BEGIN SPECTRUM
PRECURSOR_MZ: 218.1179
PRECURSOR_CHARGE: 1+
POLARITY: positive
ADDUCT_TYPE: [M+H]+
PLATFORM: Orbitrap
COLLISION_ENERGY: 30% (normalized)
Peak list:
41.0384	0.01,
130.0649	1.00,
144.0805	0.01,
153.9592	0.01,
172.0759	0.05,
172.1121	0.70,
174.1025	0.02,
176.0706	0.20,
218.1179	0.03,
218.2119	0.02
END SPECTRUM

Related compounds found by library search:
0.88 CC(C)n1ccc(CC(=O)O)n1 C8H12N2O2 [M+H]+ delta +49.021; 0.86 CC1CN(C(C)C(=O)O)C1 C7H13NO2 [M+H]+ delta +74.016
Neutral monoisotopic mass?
217.1103
Candidate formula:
C13H15NO2
Annotated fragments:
176.0706 C10H10NO2+, 172.1121 C12H14N+, 172.0759 C11H10NO+, 130.0649 C9H8N+
Count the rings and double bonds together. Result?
7
Chemotaxonomic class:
Organoheterocyclic compounds / Indoles and derivatives
List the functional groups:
carboxylic acid, benzene ring, indole
Canonical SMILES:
CC(C)n1cc(CC(=O)O)c2ccccc21
